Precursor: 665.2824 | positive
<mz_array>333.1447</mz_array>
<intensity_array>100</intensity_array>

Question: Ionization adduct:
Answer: [2M+H]+
Question: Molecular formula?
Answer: C17H20N2O5
Question: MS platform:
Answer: Bruker timsTOF Pro 2
Question: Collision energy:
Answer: 20 eV
Question: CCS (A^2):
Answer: 246.6
